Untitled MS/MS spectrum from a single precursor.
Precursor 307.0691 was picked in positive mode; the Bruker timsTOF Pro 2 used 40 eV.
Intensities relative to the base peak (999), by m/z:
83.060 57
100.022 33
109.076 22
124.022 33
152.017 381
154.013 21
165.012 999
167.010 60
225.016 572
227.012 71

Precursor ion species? [M+H]+
Which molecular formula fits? C13H14N4OS2
Structure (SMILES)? Cc1nccn1CCSc1nc2ccsc2c(=O)n1C
